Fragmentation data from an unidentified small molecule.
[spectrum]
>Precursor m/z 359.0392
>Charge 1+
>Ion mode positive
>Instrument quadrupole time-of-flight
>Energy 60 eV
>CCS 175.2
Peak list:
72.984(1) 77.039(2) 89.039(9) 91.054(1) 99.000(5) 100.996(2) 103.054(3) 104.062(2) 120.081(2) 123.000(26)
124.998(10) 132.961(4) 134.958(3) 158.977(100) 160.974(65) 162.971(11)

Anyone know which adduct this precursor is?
[M+H]+
Monoisotopic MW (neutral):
358.0310
Which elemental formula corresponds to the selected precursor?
C15H17Cl2N2O2S+
Formula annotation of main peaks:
158.977 C7H5Cl2+; 123.000 C7H4Cl+; 89.039 C7H5+
Which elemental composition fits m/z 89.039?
C7H5+
What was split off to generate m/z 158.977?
C8H12N2O2S
Diagnostic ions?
77.039 = phenyl
Give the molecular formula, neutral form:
C15H16Cl2N2O2S
Sum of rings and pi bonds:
8
Detected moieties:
secondary amine, sulfonamide, benzene ring, aryl chloride
Proposed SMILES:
NS(=O)(=O)c1ccc(CCNCc2c(Cl)cccc2Cl)cc1
